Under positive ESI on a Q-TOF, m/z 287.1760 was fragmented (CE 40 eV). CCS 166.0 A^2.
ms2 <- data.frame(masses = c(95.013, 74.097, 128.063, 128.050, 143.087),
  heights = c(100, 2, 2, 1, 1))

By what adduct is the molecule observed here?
[M+H]+
Predicted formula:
C17H22N2O2
Any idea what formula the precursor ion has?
C17H23N2O2+
Assign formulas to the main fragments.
95.013 C5H3O2+
What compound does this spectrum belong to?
N-[2-(diethylamino)-2-phenylethyl]furan-2-carboxamide
SMILES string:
CCN(CC)C(CNC(=O)c1ccco1)c1ccccc1
